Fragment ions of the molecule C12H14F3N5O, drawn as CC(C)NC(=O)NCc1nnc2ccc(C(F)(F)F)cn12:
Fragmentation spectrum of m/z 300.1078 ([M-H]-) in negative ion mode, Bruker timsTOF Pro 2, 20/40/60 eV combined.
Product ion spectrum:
95.0053 : 5, 113.0729 : 4 C5H9N2O-, 116.0256 : 11 C6H2N3-, 119.0055 : 7, 126.0102 : 10, 139.0114 : 4, 146.0157 : 18 C7HFN3-, 161.0335 : 7, 166.0227 : 5 C7H2F2N3-, 175.0427 : 5 C8H4FN4-, 186.0284 : 100 C7H3F3N3-, 215.0553 : 54 C8H6F3N4-, 300.1070 : 9 C12H13F3N5O-
CCS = 162.6
